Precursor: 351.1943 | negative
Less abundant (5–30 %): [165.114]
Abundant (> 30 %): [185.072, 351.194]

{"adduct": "[M-H]-", "formula": "C19H24N6O", "precursor_ion": "C19H23N6O-", "fragments": "185.072 C11H9N2O-, 165.114 C8H13N4-", "groups": "urea; benzene ring; indole; piperazine; pyrazole", "smiles": "Cc1cc(N2CCN(C(=O)NCCc3cc4ccccc4[nH]3)CC2)n[nH]1", "instrument": "Bruker timsTOF Pro 2", "collision_energy": "20 eV", "ccs": "183.9"}
